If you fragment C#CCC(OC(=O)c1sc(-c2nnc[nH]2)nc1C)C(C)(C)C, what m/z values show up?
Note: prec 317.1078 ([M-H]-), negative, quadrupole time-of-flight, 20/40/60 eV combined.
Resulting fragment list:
data:
- [93.0211, 59]
- [165.0239, 65, "C6H5N4S-"]
- [209.0138, 75, "C7H5N4O2S-"]
- [317.1080, 100, "C15H17N4O2S-"]
CCS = 183.9
